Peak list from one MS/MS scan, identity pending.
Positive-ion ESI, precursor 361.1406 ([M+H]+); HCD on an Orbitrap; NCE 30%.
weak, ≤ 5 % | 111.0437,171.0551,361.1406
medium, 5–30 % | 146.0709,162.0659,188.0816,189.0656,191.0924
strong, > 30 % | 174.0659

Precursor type [M+H]+; M(neutral) = 361.1406 - 1.0073 = 360.1333 Da.
Mass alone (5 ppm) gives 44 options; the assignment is C19H16N6O2, error -0.4 ppm, RDBE 15.
Annotated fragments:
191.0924 C9H11N4O+, loss of C10H6N2O
188.0816 C10H10N3O+, loss of C9H7N3O
174.0659 C9H8N3O+, loss of C10H9N3O
162.0659 C8H8N3O+, loss of C11H9N3O
146.0709 C8H8N3+, loss of C11H9N3O2
Assign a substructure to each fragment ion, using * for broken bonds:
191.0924 *N1CCc2nc3cc[nH]n3c(=O)c2C1
188.0816 *N(*)C(=O)c1cc(-c2ccccc2)n[nH]1
174.0659 *CCc1nc2cc[nH]n2c(=O)c1C*
Candidate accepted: O=C(c1cc(-c2ccccc2)n[nH]1)N1CCc2nc3cc[nH]n3c(=O)c2C1, C19H16N6O2.
